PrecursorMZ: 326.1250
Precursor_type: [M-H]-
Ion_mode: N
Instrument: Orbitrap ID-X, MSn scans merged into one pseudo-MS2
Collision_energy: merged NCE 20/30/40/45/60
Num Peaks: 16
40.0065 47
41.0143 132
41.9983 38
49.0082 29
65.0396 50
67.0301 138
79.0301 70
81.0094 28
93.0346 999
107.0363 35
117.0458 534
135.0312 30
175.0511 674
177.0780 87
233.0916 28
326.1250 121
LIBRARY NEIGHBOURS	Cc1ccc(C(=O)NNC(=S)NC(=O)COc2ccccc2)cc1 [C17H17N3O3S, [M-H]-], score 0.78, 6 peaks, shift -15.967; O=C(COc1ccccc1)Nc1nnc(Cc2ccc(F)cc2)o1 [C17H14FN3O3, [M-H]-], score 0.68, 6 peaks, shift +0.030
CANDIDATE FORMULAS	C11H18ClN9O (0.0 ppm), C12H21F3N3O2P (-0.2 ppm), C13H21ClF3N3O (-0.8 ppm), C16H17N5O3 (-2.6 ppm); 21 CHNOPSFCl formulas within 5 ppm
FORMULA	C16H17N5O3
SMILES	CC(C)n1nccc1-c1nnc(NC(=O)COc2ccccc2)o1
